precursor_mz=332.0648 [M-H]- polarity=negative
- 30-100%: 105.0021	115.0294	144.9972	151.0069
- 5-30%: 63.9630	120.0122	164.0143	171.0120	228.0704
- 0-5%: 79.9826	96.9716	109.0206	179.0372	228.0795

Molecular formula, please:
C13H17ClFN3O2S
SMILES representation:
O=S(=O)(C1CC1)N1CCC(Nc2ncc(Cl)cc2F)CC1
Proper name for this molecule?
5-chloro-N-[1-(cyclopropanesulfonyl)piperidin-4-yl]-3-fluoropyridin-2-amine
Instrument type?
Bruker timsTOF Pro 2
Which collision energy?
60 eV
Collision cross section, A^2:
174.5
